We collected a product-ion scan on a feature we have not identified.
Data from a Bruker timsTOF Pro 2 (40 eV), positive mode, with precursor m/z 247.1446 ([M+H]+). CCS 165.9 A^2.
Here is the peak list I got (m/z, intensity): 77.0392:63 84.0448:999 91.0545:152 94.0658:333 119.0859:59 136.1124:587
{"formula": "C14H18N2O2", "rdbe": "7", "groups": "amide, lactam, benzene ring", "smiles": "CC(C)c1cccc(NC(=O)C2CCC(=O)N2)c1"}
